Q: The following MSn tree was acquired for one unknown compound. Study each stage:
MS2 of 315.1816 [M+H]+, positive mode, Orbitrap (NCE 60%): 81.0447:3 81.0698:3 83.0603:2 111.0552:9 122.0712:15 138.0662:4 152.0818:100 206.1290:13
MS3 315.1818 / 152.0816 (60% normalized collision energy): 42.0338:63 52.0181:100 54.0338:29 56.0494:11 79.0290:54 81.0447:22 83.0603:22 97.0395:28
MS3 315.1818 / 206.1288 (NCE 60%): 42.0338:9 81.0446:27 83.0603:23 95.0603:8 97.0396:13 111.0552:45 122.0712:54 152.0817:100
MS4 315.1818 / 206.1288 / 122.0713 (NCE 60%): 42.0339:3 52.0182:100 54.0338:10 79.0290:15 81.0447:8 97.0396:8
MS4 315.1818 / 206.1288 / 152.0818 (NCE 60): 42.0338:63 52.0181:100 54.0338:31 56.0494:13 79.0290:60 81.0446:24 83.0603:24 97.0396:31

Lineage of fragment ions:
C17H23N4O2+, minus C10H13NO gives C7H10N3O+
C17H23N4O2+, minus C6H7NO gives C11H16N3O+, minus C5H8O gives C6H8N3+
C17H23N4O2+, minus C6H7NO gives C11H16N3O+, minus C4H6 gives C7H10N3O+
Formula	C17H22N4O2
Smiles	COc1nccnc1N1CCCC(COc2ccnc(C)c2)C1
